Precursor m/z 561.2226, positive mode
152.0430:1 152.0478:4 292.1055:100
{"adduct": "[2M+Na]+", "neutral_mass": "269.1164", "formula": "C15H15N3O2", "fragments": "292.1055 C15H15N3NaO2+; 152.0478 C9H7NNa+", "smiles": "CN1CCC(NC(=O)c2nccc3ccccc23)C1=O", "name": "N-(1-methyl-2-oxopyrrolidin-3-yl)isoquinoline-1-carboxamide", "instrument": "Bruker timsTOF Pro 2", "collision_energy": "60 eV", "ccs": "226.7"}
